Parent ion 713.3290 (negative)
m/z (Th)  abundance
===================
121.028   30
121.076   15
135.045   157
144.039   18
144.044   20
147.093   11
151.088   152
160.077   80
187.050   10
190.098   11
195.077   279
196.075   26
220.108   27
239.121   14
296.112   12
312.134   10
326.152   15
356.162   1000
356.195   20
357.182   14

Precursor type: [2M-H]-
Chemical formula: C19H23N3O4
Interpreted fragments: 356.162 C19H22N3O4-, 195.077 C9H11N2O3-, 135.045 C8H7O2-
SMILES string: Cn1cc(C(=O)N2CCOC(c3cccc(O)c3)C2)c(C2CCOC2)n1
What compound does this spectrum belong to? 3-{4-[1-methyl-3-(oxolan-3-yl)-1H-pyrazole-4-carbonyl]morpholin-2-yl}phenol
Instrument: Bruker timsTOF Pro 2
Energy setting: 60 eV
Collision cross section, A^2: 265.3
